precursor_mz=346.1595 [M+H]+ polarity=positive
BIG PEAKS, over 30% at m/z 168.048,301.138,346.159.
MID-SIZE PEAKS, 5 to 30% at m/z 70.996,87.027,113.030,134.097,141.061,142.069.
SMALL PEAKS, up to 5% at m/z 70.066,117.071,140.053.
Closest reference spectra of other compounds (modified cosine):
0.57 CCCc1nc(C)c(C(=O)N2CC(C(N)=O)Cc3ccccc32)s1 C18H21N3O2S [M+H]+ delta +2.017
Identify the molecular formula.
C18H23N3O2S
Which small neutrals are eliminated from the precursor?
CH3NO (formamide (or NH3 + CO)) to 301.138
Inferred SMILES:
c1ccccc1C(C)C(NC(=O)c1sc(CCC)nc1C)C(N)=O
Instrument:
Bruker timsTOF Pro 2
Collision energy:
20/40/60 eV combined
CCS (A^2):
189.1
